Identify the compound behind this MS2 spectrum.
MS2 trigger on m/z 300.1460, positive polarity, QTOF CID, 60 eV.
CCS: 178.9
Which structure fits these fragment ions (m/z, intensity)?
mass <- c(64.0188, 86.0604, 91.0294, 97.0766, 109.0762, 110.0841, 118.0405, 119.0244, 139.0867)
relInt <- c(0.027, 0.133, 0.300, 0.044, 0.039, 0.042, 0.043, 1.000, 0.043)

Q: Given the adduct [M+H]+, what is the neutral mass? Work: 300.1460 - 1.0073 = 299.1387 Da.
Of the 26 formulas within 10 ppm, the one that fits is C15H17N5O2 (+1.7 ppm, RDBE 10).
How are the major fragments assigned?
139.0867 C7H11N2O+, loss of C8H7N3O
119.0244 C6H3N2O+, loss of C9H15N3O
118.0405 C6H4N3+, loss of C9H14N2O2
110.0841 C6H10N2+, loss of C9H8N3O2
97.0766 C5H9N2+, loss of C10H9N3O2
91.0294 C5H3N2+, loss of C10H15N3O2
86.0604 C4H8NO+, loss of C11H10N4O
Substructures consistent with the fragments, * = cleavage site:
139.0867 *OCC(*)c1c(C)n[nH]c1C
119.0244 *C(=O)c1c[nH]c(C#N)c1
110.0841 *C(*)c1c(C)n[nH]c1C
97.0766 *c1c(C)n[nH]c1C
This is 4-[3-(3,5-dimethyl-1H-pyrazol-4-yl)morpholine-4-carbonyl]-1H-pyrrole-2-carbonitrile (C15H17N5O2): C1OCCN(C(=O)c2c[nH]c(C#N)c2)C1c1c(C)n[nH]c1C
